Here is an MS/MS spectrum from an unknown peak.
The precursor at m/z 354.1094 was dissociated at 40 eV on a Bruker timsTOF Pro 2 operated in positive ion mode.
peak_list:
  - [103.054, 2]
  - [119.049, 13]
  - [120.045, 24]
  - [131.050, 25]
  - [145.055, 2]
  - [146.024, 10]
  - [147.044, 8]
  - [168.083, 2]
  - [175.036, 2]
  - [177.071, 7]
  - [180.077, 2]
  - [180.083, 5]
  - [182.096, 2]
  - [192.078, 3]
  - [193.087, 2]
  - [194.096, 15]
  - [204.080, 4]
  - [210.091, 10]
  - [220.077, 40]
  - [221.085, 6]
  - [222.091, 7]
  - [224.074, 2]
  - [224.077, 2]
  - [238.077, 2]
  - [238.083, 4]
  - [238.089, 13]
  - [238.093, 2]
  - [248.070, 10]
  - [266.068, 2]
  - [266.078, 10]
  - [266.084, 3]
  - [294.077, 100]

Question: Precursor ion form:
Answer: [M+H]+
Question: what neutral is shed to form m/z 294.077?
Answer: CH4N2O
Question: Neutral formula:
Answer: C18H15N3O5
Question: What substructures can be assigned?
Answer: lactone, amide, imide, urea, benzene ring
Question: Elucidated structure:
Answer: NC(=O)NC(=O)c1cccc(NC(=O)C2Cc3ccccc3C(=O)O2)c1
